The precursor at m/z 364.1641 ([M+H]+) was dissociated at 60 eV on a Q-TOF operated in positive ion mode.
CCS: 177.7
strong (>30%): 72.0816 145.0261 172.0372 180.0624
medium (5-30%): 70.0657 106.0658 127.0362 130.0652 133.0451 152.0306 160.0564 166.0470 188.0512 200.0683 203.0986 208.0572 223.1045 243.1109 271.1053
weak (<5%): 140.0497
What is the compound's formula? C19H20F3N3O
What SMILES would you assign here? CN(CCc1ccccn1)C1CCN(c2ccccc2C(F)(F)F)C1=O
